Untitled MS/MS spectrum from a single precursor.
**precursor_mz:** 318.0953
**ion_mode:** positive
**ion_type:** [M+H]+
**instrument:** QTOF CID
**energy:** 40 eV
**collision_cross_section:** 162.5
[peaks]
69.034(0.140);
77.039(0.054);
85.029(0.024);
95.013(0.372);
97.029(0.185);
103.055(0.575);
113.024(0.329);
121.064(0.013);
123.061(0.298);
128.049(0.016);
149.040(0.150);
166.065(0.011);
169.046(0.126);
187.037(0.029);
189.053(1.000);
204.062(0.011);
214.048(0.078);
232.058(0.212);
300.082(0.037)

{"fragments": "232.058 C10H9F3NO2+; 189.053 C9H8F3O+; 149.040 C9H6FO+; 113.024 C5H5O3+; 103.055 C8H7+; 97.029 C5H5O2+; 95.013 C5H3O2+; 69.034 C4H5O+", "diagnostic_ions": "77.039 = phenyl", "formula": "C14H14F3NO4", "rdbe": "7", "smiles": "O=C(O)C1(C(=O)NCCc2ccccc2OC(F)(F)F)CC1"}
